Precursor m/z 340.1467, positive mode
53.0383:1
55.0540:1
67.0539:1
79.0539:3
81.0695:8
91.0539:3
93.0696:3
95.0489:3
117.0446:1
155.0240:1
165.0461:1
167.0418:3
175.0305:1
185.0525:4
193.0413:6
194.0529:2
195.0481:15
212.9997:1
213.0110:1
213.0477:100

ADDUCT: [M+H]+
CANDIDATE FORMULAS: C16H19F2N3O3 (-0.1 ppm), C11H25N5O3S2 (-1.4 ppm), C9H16F3N9O2 (+4.5 ppm); 27 CHNOPSFCl formulas within 5 ppm
FORMULA: C16H19F2N3O3
FRAGMENTS: 95.0489 C6H7O+; 91.0539 C7H7+; 81.0695 C6H9+; 79.0539 C6H7+
SMILES: O=C(NC1(CCO)CCOCC1)c1cccc2[nH]c(C(F)F)nc12
INSTRUMENT: Orbitrap ID-X
COLLISION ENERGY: 60% (normalized)
